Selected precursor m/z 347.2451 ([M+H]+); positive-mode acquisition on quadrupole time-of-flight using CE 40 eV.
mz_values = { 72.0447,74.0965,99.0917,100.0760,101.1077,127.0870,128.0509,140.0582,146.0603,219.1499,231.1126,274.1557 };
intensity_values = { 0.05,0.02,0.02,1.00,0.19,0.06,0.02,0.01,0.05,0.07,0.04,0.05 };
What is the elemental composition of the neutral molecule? C19H30N4O2. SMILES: C1CN(C)CCN1C(=O)C(Cc1ccccc1)NC(=O)N(C)C(C)C. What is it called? 3-methyl-1-[1-(4-methylpiperazin-1-yl)-1-oxo-3-phenylpropan-2-yl]-3-(propan-2-yl)urea.
